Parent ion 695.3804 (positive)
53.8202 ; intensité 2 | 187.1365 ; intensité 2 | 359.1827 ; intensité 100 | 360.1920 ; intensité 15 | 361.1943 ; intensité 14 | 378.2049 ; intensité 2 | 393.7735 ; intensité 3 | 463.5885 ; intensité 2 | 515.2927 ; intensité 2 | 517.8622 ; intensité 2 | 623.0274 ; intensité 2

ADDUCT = [2M+Na]+
NEUTRAL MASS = 336.1950
FORMULA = C20H24N4O
FRAGMENTS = 359.1827 C20H24N4NaO+
RDBE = 11
INSTRUMENT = Bruker timsTOF Pro 2
COLLISION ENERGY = 60 eV
CCS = 268.1
